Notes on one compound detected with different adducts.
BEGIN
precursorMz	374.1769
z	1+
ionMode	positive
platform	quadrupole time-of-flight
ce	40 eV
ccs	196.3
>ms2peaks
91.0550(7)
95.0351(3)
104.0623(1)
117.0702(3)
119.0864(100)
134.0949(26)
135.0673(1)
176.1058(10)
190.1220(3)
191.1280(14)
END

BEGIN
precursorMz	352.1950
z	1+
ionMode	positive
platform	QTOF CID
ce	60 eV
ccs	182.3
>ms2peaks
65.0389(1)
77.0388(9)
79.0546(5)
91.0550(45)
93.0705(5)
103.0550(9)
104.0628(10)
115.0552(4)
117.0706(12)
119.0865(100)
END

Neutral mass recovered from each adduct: 351.1877 from 374.1769 as [M+Na]+, 351.1877 from 352.1950 as [M+H]+.
Formula	C19H29NO3S
Fragments	from the [M+Na]+ precursor, 191.1280 C10H18NNaO+; 176.1058 C9H15NNaO+; 134.0949 C7H13NNa+; 119.0864 C9H11+; 91.0550 C7H7+
Smiles	Cc1ccc(C)c(CS(=O)(=O)C(C)C(=O)NC2CCC(C)CC2)c1
